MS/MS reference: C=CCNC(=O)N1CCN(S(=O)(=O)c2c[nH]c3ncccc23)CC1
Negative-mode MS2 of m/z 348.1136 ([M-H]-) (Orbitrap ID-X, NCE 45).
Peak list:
116.0382	6	C7H4N2-
117.0459	22	C7H5N2-
132.0331	45
180.0001	84	C7H4N2O2S-
265.0763	100	C11H13N4O2S-
